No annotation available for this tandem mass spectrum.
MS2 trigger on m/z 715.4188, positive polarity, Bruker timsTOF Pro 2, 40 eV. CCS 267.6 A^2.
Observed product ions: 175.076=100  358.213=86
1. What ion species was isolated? [2M+H]+
2. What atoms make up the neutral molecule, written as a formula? C20H27N3O3
3. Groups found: amide; methoxy; urea; benzene ring; piperidine
4. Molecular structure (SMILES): COc1ccc(C(=O)N2CCC3C(C2)NC(=O)N3C(C)C)cc1C1CC1
5. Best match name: (3aR,7aS)-5-(3-cyclopropyl-4-methoxybenzoyl)-1-(propan-2-yl)-octahydro-1H-imidazo[4,5-c]pyridin-2-one
